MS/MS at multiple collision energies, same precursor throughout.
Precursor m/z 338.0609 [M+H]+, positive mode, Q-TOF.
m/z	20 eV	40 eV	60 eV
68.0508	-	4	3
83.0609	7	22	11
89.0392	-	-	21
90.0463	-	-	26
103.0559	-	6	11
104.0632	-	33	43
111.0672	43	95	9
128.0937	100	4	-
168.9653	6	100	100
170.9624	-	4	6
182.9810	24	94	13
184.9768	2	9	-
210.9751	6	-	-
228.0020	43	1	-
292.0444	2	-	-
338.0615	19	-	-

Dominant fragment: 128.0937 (C4H10N5+) at low energy, 168.9653 (C7H6Br+) at high energy.
FRAGMENTS: 228.0020 C9H11BrNO+, 182.9810 C8H8Br+, 168.9653 C7H6Br+, 128.0937 C4H10N5+, 111.0672 C4H7N4+, 104.0632 C8H8+, 103.0559 C8H7+, 90.0463 C7H6+
FORMULA: C13H16BrN5O
SMILES: CC(C)(NC(=O)CCc1ccc(Br)cc1)c1nnn[nH]1
